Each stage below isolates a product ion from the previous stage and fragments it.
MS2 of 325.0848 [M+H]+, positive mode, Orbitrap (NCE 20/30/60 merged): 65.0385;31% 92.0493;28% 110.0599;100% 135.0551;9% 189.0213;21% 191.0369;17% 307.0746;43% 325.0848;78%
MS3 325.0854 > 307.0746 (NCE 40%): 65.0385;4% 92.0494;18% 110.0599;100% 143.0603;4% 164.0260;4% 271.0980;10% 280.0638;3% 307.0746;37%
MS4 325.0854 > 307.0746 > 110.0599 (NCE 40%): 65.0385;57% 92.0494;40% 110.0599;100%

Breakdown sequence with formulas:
C17H14ClN4O+ -(H2O)-> C17H12ClN4+
{"formula": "C17H13ClN4O", "smiles": "O=C(NCc1ccccn1)c1ccnc(-c2ccc(Cl)cc2)n1"}
